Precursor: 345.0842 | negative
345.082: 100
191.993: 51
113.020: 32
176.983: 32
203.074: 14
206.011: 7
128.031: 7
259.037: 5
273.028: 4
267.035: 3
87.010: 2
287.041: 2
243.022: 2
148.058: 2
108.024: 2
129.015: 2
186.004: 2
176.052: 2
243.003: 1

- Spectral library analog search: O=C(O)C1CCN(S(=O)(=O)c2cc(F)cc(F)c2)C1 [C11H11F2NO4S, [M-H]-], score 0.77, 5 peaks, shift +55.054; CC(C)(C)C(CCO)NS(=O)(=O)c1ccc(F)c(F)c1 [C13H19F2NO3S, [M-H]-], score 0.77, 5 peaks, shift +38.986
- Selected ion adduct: [M-H]-
- Based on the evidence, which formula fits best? C13H16F2N4O3S
- Anyone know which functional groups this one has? alcohol, sulfonamide, benzene ring, aryl fluoride
- In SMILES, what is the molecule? CCC(O)Cn1cc(CNS(=O)(=O)c2ccc(F)c(F)c2)nn1
- MS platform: Bruker timsTOF Pro 2
- Which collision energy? 20/40/60 eV combined
- Collision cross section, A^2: 184.7
